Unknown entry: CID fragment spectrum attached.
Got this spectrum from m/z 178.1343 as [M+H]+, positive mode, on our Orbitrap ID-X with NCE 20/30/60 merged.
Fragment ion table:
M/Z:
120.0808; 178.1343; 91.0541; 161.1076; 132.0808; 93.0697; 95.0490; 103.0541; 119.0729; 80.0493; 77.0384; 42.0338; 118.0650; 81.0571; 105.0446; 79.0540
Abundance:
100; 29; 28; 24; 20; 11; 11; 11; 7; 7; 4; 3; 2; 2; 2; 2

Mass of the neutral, [M+H]+ basis: 178.1343 - 1.0073 = 177.1270 Da
Formula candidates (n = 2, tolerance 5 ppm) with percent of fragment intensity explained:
C10H15N3 +2.4 ppm, 95%
C7H16FN3O -4.0 ppm, 6%
The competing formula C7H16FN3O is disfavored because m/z 120.0808, explained by C10H15N3 as C8H10N+, is not a subformula ion of it.
Preferred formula C10H15N3 -- +2.4 ppm, RDBE 5, strongest fragment support.
Product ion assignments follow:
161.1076 C10H13N2+, loss of ammonia (H3N)
132.0808 C9H10N+, loss of CH6N2
120.0808 C8H10N+, loss of C2H6N2
119.0729 C8H9N+, loss of C2H7N2
103.0541 C8H7+, loss of C2H9N3
93.0697 C7H9+, loss of C3H7N3
91.0541 C7H7+, loss of C3H9N3; benzyl/tropylium
77.0384 C6H5+, loss of C4H11N3; phenyl
Fragments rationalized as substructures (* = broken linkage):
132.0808 *C(C)=NCc1cccc(*)c1
120.0808 *Cc1cccc(CN)c1
119.0729 *Cc1cccc(CN)c1
103.0541 *Cc1cccc(C*)c1
Output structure c1ccc(CN=C(C)N)cc1CN, formula C10H15N3.
Note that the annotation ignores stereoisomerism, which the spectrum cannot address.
